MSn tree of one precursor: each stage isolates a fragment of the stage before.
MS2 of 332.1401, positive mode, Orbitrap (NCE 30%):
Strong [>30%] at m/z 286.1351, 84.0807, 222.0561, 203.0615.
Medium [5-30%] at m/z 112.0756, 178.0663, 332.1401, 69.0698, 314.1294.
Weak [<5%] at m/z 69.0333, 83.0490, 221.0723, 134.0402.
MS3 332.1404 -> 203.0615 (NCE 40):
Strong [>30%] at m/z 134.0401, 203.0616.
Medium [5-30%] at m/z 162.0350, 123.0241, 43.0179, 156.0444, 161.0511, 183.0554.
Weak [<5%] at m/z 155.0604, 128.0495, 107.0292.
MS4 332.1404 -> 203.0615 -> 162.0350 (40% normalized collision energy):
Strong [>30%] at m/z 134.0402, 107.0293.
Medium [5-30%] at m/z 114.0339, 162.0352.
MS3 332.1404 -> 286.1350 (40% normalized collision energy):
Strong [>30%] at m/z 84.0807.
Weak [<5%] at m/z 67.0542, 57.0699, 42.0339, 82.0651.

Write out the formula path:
C17H19FN3O3+ -(C6H11NO2)-> C11H8FN2O+ -(C2H3N)-> C9H5FNO+
C17H19FN3O3+ -(CH2O2)-> C16H17FN3O+
Adduct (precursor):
[M+H]+
What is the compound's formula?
C17H18FN3O3
Please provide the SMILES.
Cc1oc(-c2ccccc2F)nc1C(=O)NC1C(=O)NCCC1C
